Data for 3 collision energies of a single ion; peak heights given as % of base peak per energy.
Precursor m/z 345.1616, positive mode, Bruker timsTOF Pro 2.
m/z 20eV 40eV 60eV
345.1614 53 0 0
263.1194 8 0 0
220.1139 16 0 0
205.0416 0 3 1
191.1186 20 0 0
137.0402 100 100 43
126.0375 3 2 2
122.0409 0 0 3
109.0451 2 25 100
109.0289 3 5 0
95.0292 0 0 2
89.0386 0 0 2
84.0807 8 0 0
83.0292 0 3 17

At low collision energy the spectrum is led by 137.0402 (C8H6FO+); at high energy, 109.0451 (C7H6F+) takes over.
What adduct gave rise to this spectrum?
[M+H]+
Fragment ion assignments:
220.1139 C13H15FNO+; 137.0402 C8H6FO+; 109.0451 C7H6F+
What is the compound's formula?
C19H21FN2O3
Deduced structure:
Cc1ccc(C(=O)NC2CCN(C(=O)c3ccc(F)c(C)c3)CC2)o1
